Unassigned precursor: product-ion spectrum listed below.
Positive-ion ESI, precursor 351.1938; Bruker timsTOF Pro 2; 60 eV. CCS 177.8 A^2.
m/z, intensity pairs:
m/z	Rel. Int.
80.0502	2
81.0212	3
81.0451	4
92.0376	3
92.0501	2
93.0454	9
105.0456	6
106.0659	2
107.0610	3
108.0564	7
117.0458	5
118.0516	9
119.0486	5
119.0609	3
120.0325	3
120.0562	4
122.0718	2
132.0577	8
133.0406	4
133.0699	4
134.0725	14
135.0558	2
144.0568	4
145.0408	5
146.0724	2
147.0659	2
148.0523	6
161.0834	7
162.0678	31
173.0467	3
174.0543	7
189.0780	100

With [M+H]+ as the ion type, we get M = 351.1938 - 1.0073 = 350.1865.
For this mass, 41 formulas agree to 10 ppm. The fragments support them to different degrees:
C16H23FN6O2 -0.4 ppm, 94%
C17H27N4O2P -1.8 ppm, 94%
C19H22N6O +2.9 ppm, 94%
C16H26N6OS -6.7 ppm, 96%
Parsimony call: C19H22N6O (+2.9 ppm, RDBE 12) beats C16H26N6OS, which covers the fragments equally but needs more heteroatom kinds.
So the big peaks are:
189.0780 C9H9N4O+, loss of C10H14N2
174.0543 C8H6N4O+, loss of C11H17N2
162.0678 C8H8N3O+, loss of C11H15N3
161.0834 C8H9N4+, loss of C11H14N2O
134.0725 C7H8N3+, loss of C12H15N3O
132.0577 C7H6N3+, loss of C12H17N3O
93.0454 C5H5N2+, loss of C14H18N4O
Confirmed: c1cnn(-c2c(C(=O)N3CCC(Nc4ccccc4)C3)c(C)nn2C)c1 (C19H22N6O).
